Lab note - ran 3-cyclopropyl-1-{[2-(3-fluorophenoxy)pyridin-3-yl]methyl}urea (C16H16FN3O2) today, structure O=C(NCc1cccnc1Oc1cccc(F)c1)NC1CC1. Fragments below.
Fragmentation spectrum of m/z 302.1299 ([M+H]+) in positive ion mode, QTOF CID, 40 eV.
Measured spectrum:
Peak m/z, Height, Ion
202.0671, 999, C12H9FNO+
174.0720, 514, C11H9FN+
147.0608, 218, 
154.0658, 157, 
201.0592, 112, C12H8FNO+
182.0611, 74, 
184.0562, 73, C12H7FN+
185.0638, 46, C12H8FN+
190.0667, 38, C11H9FNO+
127.0546, 37, 
146.0534, 36, 
172.0567, 32, C11H7FN+
Collision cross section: 170.5
